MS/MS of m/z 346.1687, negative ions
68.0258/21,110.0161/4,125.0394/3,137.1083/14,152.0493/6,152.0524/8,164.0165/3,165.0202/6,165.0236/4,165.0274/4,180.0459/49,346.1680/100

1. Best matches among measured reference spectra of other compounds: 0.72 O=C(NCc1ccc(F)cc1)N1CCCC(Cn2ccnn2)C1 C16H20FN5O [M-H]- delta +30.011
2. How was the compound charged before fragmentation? [M-H]-
3. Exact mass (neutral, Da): 347.1758
4. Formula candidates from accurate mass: C9H24ClF2N9O (-0.2 ppm), C17H22FN5O2 (+0.6 ppm), C18H26N3O2P (-0.8 ppm), C14H23F2N5O3 (-2.6 ppm); 37 CHNOPSFCl formulas within 10 ppm
5. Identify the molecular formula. C17H22FN5O2
6. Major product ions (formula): 152.0524 C8H7FNO-, 137.1083 C8H13N2-, 68.0258 C2H2N3-
7. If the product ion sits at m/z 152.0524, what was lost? C9H14N4O
8. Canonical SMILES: COc1cc(F)cc(CNC(=O)N2CCCC(Cn3ccnn3)C2)c1
9. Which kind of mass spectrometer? Bruker timsTOF Pro 2
10. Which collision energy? 20/40/60 eV combined
11. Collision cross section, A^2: 182.5
